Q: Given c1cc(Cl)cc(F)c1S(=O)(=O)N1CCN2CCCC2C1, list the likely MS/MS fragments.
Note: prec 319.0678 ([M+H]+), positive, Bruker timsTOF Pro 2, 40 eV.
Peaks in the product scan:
strong (>30%): 84.081 [C5H10N+]
medium (5-30%): 81.058 [C5H7N+] 82.065 [C5H8N+] 125.108 [C7H13N2+] 126.115 [C7H14N2+]
weak (<5%): 96.082 [C6H10N+] 319.069 [C13H17ClFN2O2S+]
CCS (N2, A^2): 168.3
